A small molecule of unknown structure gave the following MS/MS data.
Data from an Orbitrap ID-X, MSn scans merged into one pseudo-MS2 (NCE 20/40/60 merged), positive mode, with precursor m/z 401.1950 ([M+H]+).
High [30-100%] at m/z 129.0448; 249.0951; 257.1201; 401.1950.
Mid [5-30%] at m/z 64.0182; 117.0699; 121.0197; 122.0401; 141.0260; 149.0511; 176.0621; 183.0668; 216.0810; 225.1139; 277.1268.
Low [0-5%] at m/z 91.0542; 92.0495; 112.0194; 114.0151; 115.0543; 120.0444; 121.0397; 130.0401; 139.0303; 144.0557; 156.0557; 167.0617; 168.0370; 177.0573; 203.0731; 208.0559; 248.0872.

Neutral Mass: 400.1875
Fragments: 277.1268 C14H15F2N4+, 257.1201 C14H14FN4+, 249.0951 C12H11F2N4+, 225.1139 C13H13N4+, 183.0668 C10H7N4+
Diagnostic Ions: 91.0542 = benzyl/tropylium
Formula: C22H23F3N4
Groups: benzene ring, pyridine, piperidine, trifluoromethyl
Smiles: FC(F)(F)c1c(N2CCC(c3ccccc3)CC2)ccn2c(CC3CC3)nnc12
